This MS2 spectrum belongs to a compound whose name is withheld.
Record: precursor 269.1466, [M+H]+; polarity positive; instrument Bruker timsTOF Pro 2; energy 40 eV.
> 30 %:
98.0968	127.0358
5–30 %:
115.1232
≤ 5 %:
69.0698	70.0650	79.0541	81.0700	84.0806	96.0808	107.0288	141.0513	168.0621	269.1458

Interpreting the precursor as [M+H]+ gives M = 269.1466 - 1.0073, i.e. 268.1393 Da.
A 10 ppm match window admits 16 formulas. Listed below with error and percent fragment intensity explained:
C9H24N4OS2 +0.6 ppm, 94%
C14H18F2N2O +2.3 ppm, 99%
C7H15F3N8 +8.0 ppm, 49%
C9H21FN4O2S +8.9 ppm, 46%
C14H18F2N2O is favoured by the fragmentation data (+2.3 ppm; RDBE 6).
Fragment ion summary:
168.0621 C9H8F2N+, loss of C5H11NO
127.0358 C7H5F2+, loss of C7H14N2O
115.1232 C6H15N2+, loss of C8H4F2O
98.0968 C6H12N+, loss of C8H7F2NO
96.0808 C6H10N+, loss of C8H9F2NO
81.0700 C6H9+, loss of C8H10F2N2O
70.0650 C4H8N+, loss of C10H11F2NO
Candidate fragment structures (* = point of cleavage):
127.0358 *Cc1ccc(F)c(F)c1
115.1232 *NCC1CCCNC1
98.0968 *CC1CCCNC1
96.0808 *CC1CCCNC1
Compound: 2-(3,4-difluorophenyl)-N-[(piperidin-3-yl)methyl]acetamide. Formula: C14H18F2N2O. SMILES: N1CCCC(CNC(=O)Cc2ccc(F)c(F)c2)C1.
